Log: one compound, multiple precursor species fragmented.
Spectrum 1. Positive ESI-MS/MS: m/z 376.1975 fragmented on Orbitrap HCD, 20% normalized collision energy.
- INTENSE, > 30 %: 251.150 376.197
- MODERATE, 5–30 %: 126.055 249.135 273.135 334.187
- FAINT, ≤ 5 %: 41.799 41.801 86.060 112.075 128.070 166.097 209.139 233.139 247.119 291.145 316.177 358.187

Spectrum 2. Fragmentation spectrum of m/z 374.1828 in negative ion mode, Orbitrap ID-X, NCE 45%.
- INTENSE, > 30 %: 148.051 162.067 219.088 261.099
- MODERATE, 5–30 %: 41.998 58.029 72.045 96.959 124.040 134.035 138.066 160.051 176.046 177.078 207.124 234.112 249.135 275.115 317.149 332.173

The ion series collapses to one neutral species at 375.1902 from 376.1975 as [M+H]+, 375.1901 from 374.1828 as [M-H]-.
Chemical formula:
C18H25N5O4
Label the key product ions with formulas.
from the [M-H]- precursor, 261.099 C12H13N4O3-; 219.088 C10H11N4O2-; 162.067 C8H8N3O-; 148.051 C7H6N3O-; 58.029 C2H4NO-
Suggested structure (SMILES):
C1(C(=O)Nc2ccc(OC)nc2N2CCN(C(C)=O)CC2)CCNC(=O)C1
Identify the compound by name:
N-[2-(4-acetylpiperazin-1-yl)-6-methoxypyridin-3-yl]-2-oxopiperidine-4-carboxamide
